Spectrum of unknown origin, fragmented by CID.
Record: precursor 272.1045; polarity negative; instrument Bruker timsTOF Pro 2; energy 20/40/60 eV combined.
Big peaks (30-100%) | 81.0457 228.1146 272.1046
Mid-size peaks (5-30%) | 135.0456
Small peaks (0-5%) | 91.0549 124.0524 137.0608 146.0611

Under [M-H]-, neutral M equals 272.1045 + 1.0073 = 273.1118 Da.
Within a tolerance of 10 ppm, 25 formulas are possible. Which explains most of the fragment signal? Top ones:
C14H15N3O3 +1.6 ppm, 100%
C11H16FN3O4 -2.6 ppm, 100%
C12H20NO4P -4.5 ppm, 100%
C8H16N7O2P +5.4 ppm, 100%
Parsimony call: C14H15N3O3 (+1.6 ppm, RDBE 9) beats C11H16FN3O4, which covers the fragments equally but needs more heteroatom kinds.
Annotated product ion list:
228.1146 C13H14N3O-, loss of carbon dioxide (CO2)
135.0456 C8H7O2-, loss of C6H7N3O
81.0457 C4H5N2-, loss of C10H9NO3
Thus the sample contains 4-{2-[(1-methyl-1H-pyrazol-5-yl)formamido]ethyl}benzoic acid (C14H15N3O3), drawn as c1cc(C(=O)O)ccc1CCNC(=O)c1ccnn1C.
